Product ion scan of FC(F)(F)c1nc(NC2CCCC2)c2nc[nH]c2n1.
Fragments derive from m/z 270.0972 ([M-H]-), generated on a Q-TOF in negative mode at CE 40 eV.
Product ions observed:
107.035  2.2, 132.031  37.9 C5H2N5-, 201.027  100.0, 270.097  23.5 C11H11F3N5-
Collision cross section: 165.2
